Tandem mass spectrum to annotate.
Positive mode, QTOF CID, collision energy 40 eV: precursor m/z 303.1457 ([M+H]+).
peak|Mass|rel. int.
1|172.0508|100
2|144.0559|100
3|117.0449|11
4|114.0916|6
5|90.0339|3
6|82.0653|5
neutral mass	302.1379
precursor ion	C15H19N4O3+
fragments	172.0508 C9H6N3O+; 144.0559 C8H6N3+; 114.0916 C6H12NO+; 90.0339 C6H4N+; 82.0653 C5H8N+
formula	C15H18N4O3
rdbe	9
groups	amide, alcohol, methoxy, benzene ring, pyrrolidine
smiles	OCC1CC(OC)CN1C(=O)c1cccc(-c2ncn[nH]2)c1
